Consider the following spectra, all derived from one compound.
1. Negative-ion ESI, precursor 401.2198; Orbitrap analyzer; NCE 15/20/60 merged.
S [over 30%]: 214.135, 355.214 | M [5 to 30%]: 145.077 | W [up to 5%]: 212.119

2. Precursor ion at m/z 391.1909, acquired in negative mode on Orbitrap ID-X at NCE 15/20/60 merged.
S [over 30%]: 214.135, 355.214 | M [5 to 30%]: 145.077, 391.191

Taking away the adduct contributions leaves 356.2216 from 401.2198 as [M+HCOO]-; 356.2215 from 391.1909 as [M+Cl]-.
Q: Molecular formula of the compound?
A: C20H28N4O2
Q: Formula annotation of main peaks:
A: from the [M+HCOO]- precursor, 355.214 C20H27N4O2-; 214.135 C13H16N3-; 145.077 C9H9N2-
Q: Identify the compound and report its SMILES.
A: CCNC(=O)CCCC(=O)N1CCCC(c2nc3ccc(C)cc3[nH]2)C1
